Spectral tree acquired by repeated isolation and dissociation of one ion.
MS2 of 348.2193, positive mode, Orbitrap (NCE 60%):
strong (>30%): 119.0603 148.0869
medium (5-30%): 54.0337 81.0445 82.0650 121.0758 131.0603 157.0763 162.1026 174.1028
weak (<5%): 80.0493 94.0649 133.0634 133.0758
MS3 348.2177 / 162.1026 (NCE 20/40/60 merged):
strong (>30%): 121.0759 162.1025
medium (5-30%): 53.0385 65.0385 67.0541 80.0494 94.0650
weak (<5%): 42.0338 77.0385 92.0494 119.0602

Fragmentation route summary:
C21H26N5+, minus C12H14N2 gives C9H12N3+
adduct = [M+H]+
formula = C21H25N5
smiles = c1(C(C)(C)C)nc2ccccc2n1C1CN(c2ccnc(C3CC3)n2)C1
